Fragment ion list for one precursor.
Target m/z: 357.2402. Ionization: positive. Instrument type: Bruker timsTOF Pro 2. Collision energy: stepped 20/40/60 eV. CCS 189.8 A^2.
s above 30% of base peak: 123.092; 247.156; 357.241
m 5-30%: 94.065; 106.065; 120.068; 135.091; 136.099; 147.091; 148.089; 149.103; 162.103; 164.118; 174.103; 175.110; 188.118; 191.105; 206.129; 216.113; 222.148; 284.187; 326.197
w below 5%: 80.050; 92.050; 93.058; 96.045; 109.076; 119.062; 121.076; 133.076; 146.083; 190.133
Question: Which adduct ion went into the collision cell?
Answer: [M+H]+
Question: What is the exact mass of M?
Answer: 356.2325
Question: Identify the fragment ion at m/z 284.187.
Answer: C16H22N5+
Question: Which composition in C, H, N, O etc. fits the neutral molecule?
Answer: C19H28N6O
Question: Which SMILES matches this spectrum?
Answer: Cc1nn(C)c(C)c1C1C(NCc2ccnc(N(C)C)c2)CC(=O)N1C
